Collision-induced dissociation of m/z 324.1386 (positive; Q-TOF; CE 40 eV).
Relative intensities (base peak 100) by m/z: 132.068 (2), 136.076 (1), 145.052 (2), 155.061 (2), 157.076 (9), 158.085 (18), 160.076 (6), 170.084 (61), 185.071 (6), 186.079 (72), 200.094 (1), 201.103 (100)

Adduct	[M+H]+
Formula	C15H21N3O3S
Smiles	CCCS(=O)(=O)NC(c1ccc(OC)cc1)c1nccn1C
